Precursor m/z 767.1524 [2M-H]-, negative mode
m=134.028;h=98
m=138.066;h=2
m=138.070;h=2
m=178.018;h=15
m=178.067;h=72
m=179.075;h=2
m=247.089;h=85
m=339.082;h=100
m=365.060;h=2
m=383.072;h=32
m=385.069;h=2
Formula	C16H17FN2O6S
Fragments	383.072 C16H16FN2O6S-; 339.082 C15H16FN2O4S-; 247.089 C13H12FN2O2-; 178.067 C10H9FNO-; 178.018 C5H8NO4S-; 134.028 C4H8NO2S-
Smiles	O=C(O)C1CS(=O)(=O)CCN1C(=O)C1CCN(c2ccc(F)cc2)C1=O
Instrument	Bruker timsTOF Pro 2
Collision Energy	40 eV
Ccs	257.8
